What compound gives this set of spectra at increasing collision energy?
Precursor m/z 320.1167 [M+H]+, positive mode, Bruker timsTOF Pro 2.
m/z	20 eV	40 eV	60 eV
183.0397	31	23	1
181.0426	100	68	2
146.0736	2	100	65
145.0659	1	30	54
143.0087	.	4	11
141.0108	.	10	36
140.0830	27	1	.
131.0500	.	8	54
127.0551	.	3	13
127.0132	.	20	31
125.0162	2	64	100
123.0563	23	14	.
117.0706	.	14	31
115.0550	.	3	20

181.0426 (C10H10ClO+) dominates at low energy and 125.0162 (C7H6Cl+) at high energy.
Q: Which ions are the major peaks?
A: 181.0426 C10H10ClO+, 145.0659 C10H9O+, 141.0108 C7H6ClO+, 140.0830 C6H10N3O+, 131.0500 C9H7O+, 127.0551 C10H7+, 125.0162 C7H6Cl+, 117.0706 C9H9+
Q: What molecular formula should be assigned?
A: C16H18ClN3O2
Q: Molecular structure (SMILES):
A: O=C(CCn1cccn1)NC1CCCOc2cc(Cl)ccc21
